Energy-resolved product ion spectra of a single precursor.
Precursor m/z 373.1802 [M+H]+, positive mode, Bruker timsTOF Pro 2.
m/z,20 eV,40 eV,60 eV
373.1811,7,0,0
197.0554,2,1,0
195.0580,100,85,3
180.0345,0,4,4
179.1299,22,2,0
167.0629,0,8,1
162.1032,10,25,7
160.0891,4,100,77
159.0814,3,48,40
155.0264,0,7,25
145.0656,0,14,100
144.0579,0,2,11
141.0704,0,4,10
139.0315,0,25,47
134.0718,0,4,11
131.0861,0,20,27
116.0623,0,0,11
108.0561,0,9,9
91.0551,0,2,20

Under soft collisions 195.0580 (C11H12ClO+) leads; under hard collisions 145.0656 (C10H9O+) leads.
fragments: 195.0580 C11H12ClO+; 179.1299 C9H15N4+; 162.1032 C9H12N3+; 159.0814 C11H11O+; 155.0264 C8H8ClO+; 145.0656 C10H9O+; 139.0315 C8H8Cl+; 134.0718 C7H8N3+
formula: C20H25ClN4O
smiles: Cc1cc(Cl)c2c(c1)C(NC1CCN(c3ncccn3)CC1)CCCO2
